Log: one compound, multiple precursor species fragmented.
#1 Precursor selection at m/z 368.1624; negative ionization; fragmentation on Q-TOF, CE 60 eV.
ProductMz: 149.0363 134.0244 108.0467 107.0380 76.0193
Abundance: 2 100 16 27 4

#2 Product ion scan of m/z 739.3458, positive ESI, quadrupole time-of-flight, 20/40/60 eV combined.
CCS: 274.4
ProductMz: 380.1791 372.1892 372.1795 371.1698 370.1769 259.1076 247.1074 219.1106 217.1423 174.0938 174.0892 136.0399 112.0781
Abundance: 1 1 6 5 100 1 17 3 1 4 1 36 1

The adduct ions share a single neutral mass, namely 369.1697 from 368.1624 as [M-H]-, 369.1693 from 739.3458 as [2M+H]+.
Q: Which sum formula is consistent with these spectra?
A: C20H23N3O4
Q: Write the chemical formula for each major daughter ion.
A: from the [M-H]- precursor, 134.0244 C7H4NO2-; 108.0467 C6H6NO-; 107.0380 C6H5NO-; 76.0193 C5H2N-
Q: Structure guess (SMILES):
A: COc1ccc(C(=O)N2CCC(C(=O)Nc3ccccc3OC)CC2)cn1
